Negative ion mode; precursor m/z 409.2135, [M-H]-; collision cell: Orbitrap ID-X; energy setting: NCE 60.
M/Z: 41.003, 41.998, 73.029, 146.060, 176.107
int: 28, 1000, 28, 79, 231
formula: C24H30N2O4
fragments: 41.998 CNO-
smiles: c1cccc(CC(NC(=O)c2ccc(C(C)(C)C)cc2)C(=O)NCCC(=O)OC)c1
